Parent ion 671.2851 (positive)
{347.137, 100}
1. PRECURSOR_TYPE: [2M+Na]+
2. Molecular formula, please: C19H20N2O3
3. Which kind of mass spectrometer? Bruker timsTOF Pro 2
4. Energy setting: 20/40/60 eV combined
5. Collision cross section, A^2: 249.8
